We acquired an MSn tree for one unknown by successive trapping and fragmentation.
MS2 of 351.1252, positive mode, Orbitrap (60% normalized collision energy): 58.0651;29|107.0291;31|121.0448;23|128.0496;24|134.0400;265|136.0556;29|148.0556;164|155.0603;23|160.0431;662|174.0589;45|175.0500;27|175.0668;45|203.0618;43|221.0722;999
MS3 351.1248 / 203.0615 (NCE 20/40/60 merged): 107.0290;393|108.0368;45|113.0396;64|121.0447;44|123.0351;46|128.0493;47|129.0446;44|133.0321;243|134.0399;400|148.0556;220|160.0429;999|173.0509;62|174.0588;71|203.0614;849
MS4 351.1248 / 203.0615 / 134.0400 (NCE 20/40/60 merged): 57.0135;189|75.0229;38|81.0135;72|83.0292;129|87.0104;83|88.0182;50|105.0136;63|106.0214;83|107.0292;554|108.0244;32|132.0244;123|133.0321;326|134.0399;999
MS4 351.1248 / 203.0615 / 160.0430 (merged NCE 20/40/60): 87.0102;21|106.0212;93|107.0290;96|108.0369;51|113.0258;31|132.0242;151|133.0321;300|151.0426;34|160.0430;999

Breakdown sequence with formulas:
C19H16FN4O2+, minus C8H8N2O gives C11H8FN2O+, minus C2H3O gives C9H5FN2+
Determine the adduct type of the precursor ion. [M+H]+
Candidate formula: C19H15FN4O2
Connectivity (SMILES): Cc1cc(C(=O)Nc2ccc3c(c2)C(=O)NC3)nn1-c1ccc(F)cc1
